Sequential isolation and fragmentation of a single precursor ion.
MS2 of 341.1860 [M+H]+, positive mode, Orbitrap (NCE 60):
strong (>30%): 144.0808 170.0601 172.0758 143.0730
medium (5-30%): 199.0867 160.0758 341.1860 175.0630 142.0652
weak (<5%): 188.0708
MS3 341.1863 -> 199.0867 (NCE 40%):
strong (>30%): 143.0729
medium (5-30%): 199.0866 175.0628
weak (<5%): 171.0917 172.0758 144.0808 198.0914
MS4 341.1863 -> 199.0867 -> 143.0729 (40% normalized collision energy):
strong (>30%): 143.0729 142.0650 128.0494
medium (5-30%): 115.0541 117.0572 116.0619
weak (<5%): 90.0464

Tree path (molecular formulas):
C20H25N2O3+ -(C8H14O2)-> C12H11N2O+ -(C2H2NO)-> C10H9N+
Identify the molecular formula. C20H24N2O3. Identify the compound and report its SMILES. Cc1ccc2cc(C(=O)N3CC(C)OC4(CCOCC4)C3)ccc2n1.
